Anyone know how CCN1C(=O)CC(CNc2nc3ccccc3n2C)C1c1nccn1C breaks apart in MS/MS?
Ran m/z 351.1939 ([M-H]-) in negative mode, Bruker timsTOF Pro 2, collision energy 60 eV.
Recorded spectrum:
- small peaks (<5%): 81.046 [C4H5N2-] 105.046 [C6H5N2-] 144.058 [C8H6N3-] 156.056 [C9H6N3-]
- mid-size peaks (5-30%): 106.055 [C6H6N2-] 146.072 [C8H8N3-]
- big peaks (>30%): 131.049
Ion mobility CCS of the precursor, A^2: 183.7
